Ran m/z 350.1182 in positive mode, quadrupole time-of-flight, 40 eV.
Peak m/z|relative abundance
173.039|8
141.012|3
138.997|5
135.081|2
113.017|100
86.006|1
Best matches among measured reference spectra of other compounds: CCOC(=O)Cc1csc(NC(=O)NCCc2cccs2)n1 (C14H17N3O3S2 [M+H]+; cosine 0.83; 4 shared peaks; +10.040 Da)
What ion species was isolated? [M+H]+
From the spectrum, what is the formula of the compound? C16H19N3O4S
Which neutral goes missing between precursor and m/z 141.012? C11H15NO3
What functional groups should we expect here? ester; methoxy; urea; benzene ring; thiazole
Chemical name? methyl 2-[2-({[2-(4-methoxyphenyl)ethyl]carbamoyl}amino)-1,3-thiazol-4-yl]acetate
Deduced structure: COC(=O)Cc1csc(NC(=O)NCCc2ccc(OC)cc2)n1
